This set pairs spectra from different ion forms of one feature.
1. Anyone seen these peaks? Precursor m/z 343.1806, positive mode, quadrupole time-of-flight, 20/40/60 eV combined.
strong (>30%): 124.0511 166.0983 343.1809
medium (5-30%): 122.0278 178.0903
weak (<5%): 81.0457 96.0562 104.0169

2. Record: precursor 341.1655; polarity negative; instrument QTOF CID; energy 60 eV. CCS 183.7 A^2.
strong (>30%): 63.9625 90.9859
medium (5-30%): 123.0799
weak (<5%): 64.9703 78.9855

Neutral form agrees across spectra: 342.1733 from 343.1806 as [M+H]+; 342.1728 from 341.1655 as [M-H]-.
{"formula": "C15H26N4O3S", "fragments": "from the [M+H]+ precursor, 178.0903 C7H16NO2S+; 166.0983 C8H12N3O+; 124.0511 C5H6N3O+; 122.0278 C3H8NO2S+; 96.0562 C4H6N3+", "name": "7,7-dimethyl-N-[1-methyl-3-(propan-2-yl)-1H-pyrazol-4-yl]-1,1-dioxo-1lambda6,4-thiazepane-4-carboxamide", "smiles": "CC(C)c1nn(C)cc1NC(=O)N1CCC(C)(C)S(=O)(=O)CC1"}
